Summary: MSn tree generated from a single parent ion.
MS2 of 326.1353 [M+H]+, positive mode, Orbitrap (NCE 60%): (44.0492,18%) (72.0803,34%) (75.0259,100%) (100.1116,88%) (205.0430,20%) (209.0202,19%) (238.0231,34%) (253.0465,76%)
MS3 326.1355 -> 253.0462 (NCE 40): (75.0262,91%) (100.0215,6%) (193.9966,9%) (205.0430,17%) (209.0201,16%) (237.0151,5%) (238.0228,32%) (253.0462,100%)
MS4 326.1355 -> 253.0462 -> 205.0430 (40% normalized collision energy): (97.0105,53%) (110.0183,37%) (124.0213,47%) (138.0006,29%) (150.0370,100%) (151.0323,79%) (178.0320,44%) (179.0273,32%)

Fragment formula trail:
C15H24N3OS2+ -(C4H11N)-> C11H13N2OS2+ -(CH4S)-> C10H9N2OS+
formula: C15H23N3OS2
smiles: c1(C)c(C)sc2nc(SC)nc(OCCN(CC)CC)c12
